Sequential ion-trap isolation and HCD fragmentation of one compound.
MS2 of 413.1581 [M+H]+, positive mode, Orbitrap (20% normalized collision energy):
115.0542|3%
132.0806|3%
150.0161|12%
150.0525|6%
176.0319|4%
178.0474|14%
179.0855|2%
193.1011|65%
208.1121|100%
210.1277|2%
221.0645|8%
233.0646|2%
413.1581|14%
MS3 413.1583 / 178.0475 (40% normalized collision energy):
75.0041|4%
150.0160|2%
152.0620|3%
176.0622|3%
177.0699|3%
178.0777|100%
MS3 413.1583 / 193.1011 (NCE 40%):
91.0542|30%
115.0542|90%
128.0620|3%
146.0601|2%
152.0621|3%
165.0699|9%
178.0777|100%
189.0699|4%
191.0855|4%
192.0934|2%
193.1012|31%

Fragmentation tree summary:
C22H20F3N4O+, minus C7H7F3N4O gives C15H13+
1. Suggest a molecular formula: C22H19F3N4O
2. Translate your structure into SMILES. O=C(c1nnn(C2CC2)c1C(F)(F)F)N1Cc2ccccc2C(c2ccccc2)C1
